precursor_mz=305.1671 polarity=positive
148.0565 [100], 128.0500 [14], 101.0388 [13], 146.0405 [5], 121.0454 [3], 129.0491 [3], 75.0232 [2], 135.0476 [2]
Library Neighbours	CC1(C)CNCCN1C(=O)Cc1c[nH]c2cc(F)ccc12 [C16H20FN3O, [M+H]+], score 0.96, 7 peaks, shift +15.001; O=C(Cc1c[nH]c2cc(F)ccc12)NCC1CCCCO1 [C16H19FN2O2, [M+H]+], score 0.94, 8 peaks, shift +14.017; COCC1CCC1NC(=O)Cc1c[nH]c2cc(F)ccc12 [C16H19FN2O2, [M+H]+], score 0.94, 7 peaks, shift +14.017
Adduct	[M+H]+
Formula	C17H21FN2O2
Precursor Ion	C17H22FN2O2+
Fragments	148.0565 C9H7FN+, 128.0500 C9H6N+, 101.0388 C8H5+
Smiles	c1[nH]c2cc(F)ccc2c1CC(=O)NC1CC(OC(C)C)C1
Instrument	Bruker timsTOF Pro 2
Collision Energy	60 eV
